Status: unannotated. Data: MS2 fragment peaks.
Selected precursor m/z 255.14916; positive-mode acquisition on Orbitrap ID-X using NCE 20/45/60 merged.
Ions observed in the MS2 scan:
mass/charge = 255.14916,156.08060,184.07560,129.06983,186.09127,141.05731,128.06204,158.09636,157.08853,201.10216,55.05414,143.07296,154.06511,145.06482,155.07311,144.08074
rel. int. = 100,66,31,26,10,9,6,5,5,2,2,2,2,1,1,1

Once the [M+H]+ adduct is accounted for, M = 255.14916 - 1.0073 = 254.1419 Da.
At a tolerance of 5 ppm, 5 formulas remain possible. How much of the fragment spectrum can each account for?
C16H18N2O -0.1 ppm, 100%
C8H20ClFN6 -1.2 ppm, 27%
C6H16F2N8O +1.5 ppm, 86%
Record: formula C16H18N2O; mass accuracy -0.1 ppm; RDBE 9; chosen by fragment support.
Product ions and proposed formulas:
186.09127 C12H12NO+, loss of C4H7N
184.07560 C12H10NO+, loss of C4H9N
158.09636 C11H12N+, loss of C5H7NO
157.08853 C11H11N+, loss of C5H8NO
156.08060 C11H10N+, loss of C5H9NO
141.05731 C10H7N+, loss of C6H12NO
Final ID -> c1cc2nc(C)c(C(=O)NCC3CC3)cc2cc1C | C16H18N2O
